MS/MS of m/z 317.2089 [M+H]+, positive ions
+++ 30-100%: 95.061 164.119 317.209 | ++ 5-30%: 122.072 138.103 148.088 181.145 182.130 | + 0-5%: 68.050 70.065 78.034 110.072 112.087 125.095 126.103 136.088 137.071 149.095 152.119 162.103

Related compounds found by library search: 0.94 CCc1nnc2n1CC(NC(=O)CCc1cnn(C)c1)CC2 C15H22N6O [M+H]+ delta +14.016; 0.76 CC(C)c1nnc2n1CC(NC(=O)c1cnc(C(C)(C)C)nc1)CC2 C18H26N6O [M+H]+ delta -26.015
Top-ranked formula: C16H24N6O
Main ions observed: 182.130 C9H16N3O+, 181.145 C9H17N4+, 164.119 C9H14N3+, 138.103 C7H12N3+, 95.061 C5H7N2+
Double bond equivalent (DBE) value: 8
Structural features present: amide; pyrazole
Structural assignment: CC(C)c1nnc2n1CC(NC(=O)CCc1cnn(C)c1)CC2
Q: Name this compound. 3-(1-methyl-1H-pyrazol-4-yl)-N-[3-(propan-2-yl)-5H,6H,7H,8H-[1,2,4]triazolo[4,3-a]pyridin-6-yl]propanamide
MS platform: Bruker timsTOF Pro 2
CE: 20/40/60 eV combined
CCS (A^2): 167.5
